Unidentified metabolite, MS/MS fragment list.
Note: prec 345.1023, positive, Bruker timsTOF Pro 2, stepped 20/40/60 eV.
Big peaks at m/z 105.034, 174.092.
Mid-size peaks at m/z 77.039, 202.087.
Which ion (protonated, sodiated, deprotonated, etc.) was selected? [M+H]+. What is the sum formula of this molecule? C16H16N4O3S. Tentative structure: NC(=O)c1cnc(NC(=O)C2CCCN2C(=O)c2ccccc2)s1.
